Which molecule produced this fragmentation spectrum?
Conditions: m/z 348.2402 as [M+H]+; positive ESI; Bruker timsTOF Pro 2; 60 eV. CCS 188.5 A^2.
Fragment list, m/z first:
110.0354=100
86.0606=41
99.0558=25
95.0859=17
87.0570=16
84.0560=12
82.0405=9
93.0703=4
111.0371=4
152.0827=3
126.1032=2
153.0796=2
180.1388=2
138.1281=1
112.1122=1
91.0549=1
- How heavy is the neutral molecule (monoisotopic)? 347.2321
- Annotated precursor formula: C18H30N5O2+
- Assign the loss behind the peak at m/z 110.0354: C14H26N2O
- So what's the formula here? C18H29N5O2
- Best-matching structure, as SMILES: CC(=O)N1CCN(C(=O)Nc2ccn(C(C)C)n2)CC12CCCCC2
- Identify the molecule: 1-acetyl-N-[1-(propan-2-yl)-1H-pyrazol-3-yl]-1,4-diazaspiro[5.5]undecane-4-carboxamide
